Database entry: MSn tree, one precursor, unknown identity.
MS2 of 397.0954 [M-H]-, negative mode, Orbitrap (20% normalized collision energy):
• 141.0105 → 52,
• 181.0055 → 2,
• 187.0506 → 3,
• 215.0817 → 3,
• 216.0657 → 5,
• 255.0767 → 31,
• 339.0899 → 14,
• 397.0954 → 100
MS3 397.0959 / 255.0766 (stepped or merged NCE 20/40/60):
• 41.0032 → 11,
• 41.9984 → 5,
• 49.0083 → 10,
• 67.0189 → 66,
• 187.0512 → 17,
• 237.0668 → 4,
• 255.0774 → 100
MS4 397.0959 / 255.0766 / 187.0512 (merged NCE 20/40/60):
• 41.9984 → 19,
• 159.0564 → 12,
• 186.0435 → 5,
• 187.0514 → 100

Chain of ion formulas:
C21H18ClN2O4-, minus C7H7ClO gives C14H11N2O3-, minus C4H4O gives C10H7N2O2-
1. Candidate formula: C21H19ClN2O4
2. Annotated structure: Cc1ccc(NC(=O)c2ccco2)cc1NC(=O)COc1ccc(Cl)cc1C
